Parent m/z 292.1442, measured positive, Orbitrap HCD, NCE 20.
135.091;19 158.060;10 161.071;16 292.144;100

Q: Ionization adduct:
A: [M+H]+
Q: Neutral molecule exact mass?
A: 291.1372
Q: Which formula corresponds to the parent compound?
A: C18H17N3O
Q: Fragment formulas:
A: 161.071 C9H9N2O+, 158.060 C10H8NO+, 135.091 C8H11N2+
Q: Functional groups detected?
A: amide, benzene ring, pyridine, indole
Q: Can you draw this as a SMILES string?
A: N1(C(=O)c2cc3cccc(C)c3[nH]2)CCc2ncccc2C1
